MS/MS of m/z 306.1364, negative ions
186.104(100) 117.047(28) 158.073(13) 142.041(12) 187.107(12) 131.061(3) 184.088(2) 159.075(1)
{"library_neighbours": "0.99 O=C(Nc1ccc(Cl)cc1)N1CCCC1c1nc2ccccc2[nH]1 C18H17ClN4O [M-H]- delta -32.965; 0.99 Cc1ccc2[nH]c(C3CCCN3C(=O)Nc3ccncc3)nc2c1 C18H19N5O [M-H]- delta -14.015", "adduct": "[M-H]-", "formula": "C17H17N5O", "precursor_ion": "C17H16N5O-", "fragments": "186.104 C11H12N3-, 158.073 C9H8N3-, 117.047 C7H5N2-", "rdbe": "12", "smiles": "O=C(Nc1ccncc1)N1CCCC1c1nc2ccccc2[nH]1", "name": "2-(1H-1,3-benzodiazol-2-yl)-N-(pyridin-4-yl)pyrrolidine-1-carboxamide", "instrument": "Bruker timsTOF Pro 2", "collision_energy": "stepped 20/40/60 eV", "ccs": "173.9"}
